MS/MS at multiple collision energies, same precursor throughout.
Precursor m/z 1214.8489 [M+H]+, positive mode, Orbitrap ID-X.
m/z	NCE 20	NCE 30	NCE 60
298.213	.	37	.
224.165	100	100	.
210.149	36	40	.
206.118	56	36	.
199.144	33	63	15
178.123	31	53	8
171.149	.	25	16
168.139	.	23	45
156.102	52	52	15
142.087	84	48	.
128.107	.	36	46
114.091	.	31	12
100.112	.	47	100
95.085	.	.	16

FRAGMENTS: 95.085 C7H11+
FORMULA: C63H111N11O12
NAME: Voclosporin
SMILES: C=CC=CCC(C)C(O)C1C(=O)NC(CC)C(=O)N(C)CC(=O)N(C)C(CC(C)C)C(=O)NC(C(C)C)C(=O)N(C)C(CC(C)C)C(=O)NC(C)C(=O)NC(C)C(=O)N(C)C(CC(C)C)C(=O)N(C)C(CC(C)C)C(=O)N(C)C(C(C)C)C(=O)N1C
